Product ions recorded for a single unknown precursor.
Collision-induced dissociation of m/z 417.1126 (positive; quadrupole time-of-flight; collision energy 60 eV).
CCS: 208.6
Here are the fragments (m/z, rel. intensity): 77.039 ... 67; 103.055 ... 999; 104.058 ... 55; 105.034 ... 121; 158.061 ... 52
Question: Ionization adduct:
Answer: [M+H]+
Question: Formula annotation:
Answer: C20H20N2O6S
Question: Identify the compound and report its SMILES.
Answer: COc1ccc(C(=O)OCc2ncc(-c3ccccc3)o2)cc1S(=O)(=O)N(C)C
